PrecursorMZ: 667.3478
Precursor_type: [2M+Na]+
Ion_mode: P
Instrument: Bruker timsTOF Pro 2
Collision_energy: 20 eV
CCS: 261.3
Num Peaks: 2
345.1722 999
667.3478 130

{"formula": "C19H22N4O", "smiles": "n1cc(C(=O)N2CCN(C3CC3)c3c(C)cccc32)ccc1NC"}
